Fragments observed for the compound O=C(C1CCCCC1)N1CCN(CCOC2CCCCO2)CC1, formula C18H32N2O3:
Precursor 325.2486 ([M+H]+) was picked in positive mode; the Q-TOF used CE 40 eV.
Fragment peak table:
tall, 30-100%: [83.0864 [C6H11+] 85.0656 [C5H9O+] 131.1185 [C6H15N2O+]]
medium, 5-30%: [67.0552 [C5H7+] 113.1080 [C6H13N2+] 155.1074 [C9H15O2+] 198.1491 [C11H20NO2+] 241.1913 [C13H25N2O2+]]
Ion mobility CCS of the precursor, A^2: 185.7
